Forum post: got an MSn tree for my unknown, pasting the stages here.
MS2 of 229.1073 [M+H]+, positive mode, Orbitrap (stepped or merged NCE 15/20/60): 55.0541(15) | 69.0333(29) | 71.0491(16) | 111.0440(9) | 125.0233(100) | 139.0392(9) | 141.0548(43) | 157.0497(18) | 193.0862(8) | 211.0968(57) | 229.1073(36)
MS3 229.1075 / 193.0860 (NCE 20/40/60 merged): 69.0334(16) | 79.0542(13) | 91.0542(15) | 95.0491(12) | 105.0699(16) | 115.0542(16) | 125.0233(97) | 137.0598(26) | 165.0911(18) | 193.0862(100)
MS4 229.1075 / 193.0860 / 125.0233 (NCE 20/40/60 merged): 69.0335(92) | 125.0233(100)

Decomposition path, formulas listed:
C11H17O5+, minus H4O2 gives C11H13O3+, minus C5H8 gives C6H5O3+
{"formula": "C11H16O5", "class": "Pyrans / Pyranones and derivatives", "smiles": "CCCC(O)C(O)c1cc(OC)cc(=O)o1", "name": "(1'S,2'R)-LL-P880gamma"}
